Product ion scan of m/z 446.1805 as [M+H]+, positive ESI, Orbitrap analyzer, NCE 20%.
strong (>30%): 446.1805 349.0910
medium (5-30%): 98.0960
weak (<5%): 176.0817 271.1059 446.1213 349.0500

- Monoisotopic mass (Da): 445.1726
- Candidate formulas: C18H28ClN5O6 (+0.9 ppm), C22H22F3N5O2 (+1.5 ppm), C17H23ClF3N9 (+3.4 ppm); 88 CHNOPSFCl formulas within 5 ppm
- Formula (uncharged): C22H22F3N5O2
- Fragment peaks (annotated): 271.1059 C13H14F3N2O+, 176.0817 C9H10N3O+, 98.0960 C6H12N+
- Enter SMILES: O=C(c1ccc(C(F)(F)F)nc1)N1CCC(COc2ccc3nc(C4CC4)cn3n2)CC1
